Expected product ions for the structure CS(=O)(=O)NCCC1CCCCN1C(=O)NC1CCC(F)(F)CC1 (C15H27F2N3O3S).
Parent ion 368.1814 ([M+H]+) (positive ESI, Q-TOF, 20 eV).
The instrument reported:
strong (>30%): 207.1172 233.0964
medium (5-30%): 368.1821 [C15H28F2N3O3S+] 155.1186 [C8H15N2O+]
Collision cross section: 185.2
